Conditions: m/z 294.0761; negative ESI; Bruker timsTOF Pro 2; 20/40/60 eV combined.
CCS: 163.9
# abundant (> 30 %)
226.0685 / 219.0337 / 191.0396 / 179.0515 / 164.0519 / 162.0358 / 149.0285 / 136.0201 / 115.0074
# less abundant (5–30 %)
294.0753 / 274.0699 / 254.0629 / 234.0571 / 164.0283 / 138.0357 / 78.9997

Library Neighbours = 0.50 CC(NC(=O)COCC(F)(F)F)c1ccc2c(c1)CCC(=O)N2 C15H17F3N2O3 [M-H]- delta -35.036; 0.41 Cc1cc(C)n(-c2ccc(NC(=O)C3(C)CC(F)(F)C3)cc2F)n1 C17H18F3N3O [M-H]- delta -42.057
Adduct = [M-H]-
Candidate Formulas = C12H13F4NO3 (+0.7 ppm), C7H14ClF4N5O (+3.6 ppm), C13H9N7O2 (+5.4 ppm), C10H13ClF3N5 (+7.5 ppm); 42 CHNOPSFCl formulas within 10 ppm
Formula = C12H13F4NO3
Fragments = 226.0685 C11H10F2NO2-, 179.0515 C10H8FO2-, 164.0519 C9H7FNO-, 162.0358 C9H5FNO-, 149.0285 C8H4FNO-, 136.0201 C7H3FNO-, 115.0074 C4H2FNO2-, 78.9997 C2HF2O-
Smiles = COc1ccc(CNC(=O)COCC(F)(F)F)cc1F
